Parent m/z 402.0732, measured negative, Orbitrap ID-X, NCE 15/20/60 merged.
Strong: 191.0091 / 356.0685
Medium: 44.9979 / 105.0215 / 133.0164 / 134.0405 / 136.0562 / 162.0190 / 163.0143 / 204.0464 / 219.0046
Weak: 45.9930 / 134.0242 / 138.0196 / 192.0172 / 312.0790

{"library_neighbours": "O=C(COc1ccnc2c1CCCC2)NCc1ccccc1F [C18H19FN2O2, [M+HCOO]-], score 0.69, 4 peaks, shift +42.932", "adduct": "[M+HCOO]-", "candidate_formulas": "C17H12FN3O5 (-3.1 ppm), C18H16NO5P (-4.5 ppm), C14H22Cl2FNO2S (+4.9 ppm); 58 CHNOPSFCl formulas within 5 ppm", "formula": "C17H12FN3O5", "smiles": "c1c([N+](=O)[O-])ccc2c1oc(=O)n2CC(=O)N1CCc2ccc(F)cc21"}
